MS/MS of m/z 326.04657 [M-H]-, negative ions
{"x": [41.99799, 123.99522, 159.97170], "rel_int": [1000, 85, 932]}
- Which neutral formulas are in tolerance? C14H15Cl2N3O2 (-0.9 ppm), C9H15Cl2F4N3O (+3.1 ppm), C10H16ClFN3O4P (-3.8 ppm), C7H12Cl2FN9O (+3.8 ppm), C14H11F2NO6 (-4.9 ppm); 43 CHNOPSFCl formulas within 5 ppm
- Molecular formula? C14H15Cl2N3O2
- State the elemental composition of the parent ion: C14H14Cl2N3O2-
- Which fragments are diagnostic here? 41.99799 = cyanate
- Any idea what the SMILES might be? Cn1cccc1C(O)CNC(=O)Nc1ccc(Cl)c(Cl)c1
- Instrument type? Orbitrap ID-X
- Energy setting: NCE 60%
